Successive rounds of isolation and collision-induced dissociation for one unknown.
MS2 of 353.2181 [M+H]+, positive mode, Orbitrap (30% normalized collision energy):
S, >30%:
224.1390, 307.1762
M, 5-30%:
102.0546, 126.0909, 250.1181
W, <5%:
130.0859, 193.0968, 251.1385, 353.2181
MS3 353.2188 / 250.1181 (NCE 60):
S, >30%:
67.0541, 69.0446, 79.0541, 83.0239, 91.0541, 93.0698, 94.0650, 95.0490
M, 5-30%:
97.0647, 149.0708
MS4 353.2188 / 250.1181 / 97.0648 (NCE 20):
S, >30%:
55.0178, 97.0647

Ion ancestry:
C17H29N4O4+, minus C5H13NO gives C12H16N3O3+, minus C6H7N3O2 gives C6H9O+
Assigned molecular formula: C17H28N4O4. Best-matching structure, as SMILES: CCOCCCNC(=O)N1CC(c2nc(C)no2)C2(CCOCC2)C1.
